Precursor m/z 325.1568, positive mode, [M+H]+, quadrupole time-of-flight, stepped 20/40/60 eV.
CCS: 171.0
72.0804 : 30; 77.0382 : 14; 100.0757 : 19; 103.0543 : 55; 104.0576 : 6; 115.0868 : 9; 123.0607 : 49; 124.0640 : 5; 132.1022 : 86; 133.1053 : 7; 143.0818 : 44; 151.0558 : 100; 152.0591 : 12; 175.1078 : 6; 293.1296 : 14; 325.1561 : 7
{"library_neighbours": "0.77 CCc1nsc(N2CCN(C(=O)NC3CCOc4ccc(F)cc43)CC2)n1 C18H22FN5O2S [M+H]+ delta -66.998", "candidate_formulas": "C13H22F2N2O5 (-0.5 ppm), C16H21FN2O4 (+3.0 ppm), C11H22ClFN6O2 (+5.7 ppm), C24H20O (-5.8 ppm), C11H21F5N2O3 (+7.1 ppm); 43 CHNOPSFCl formulas within 10 ppm", "formula": "C16H21FN2O4", "fragments": "151.0558 C9H8FO+; 143.0818 C6H11N2O2+; 132.1022 C6H14NO2+; 123.0607 C8H8F+; 103.0543 C8H7+", "smiles": "COC(=O)C(C)(C)CNC(=O)NC1CCOc2ccc(F)cc21"}
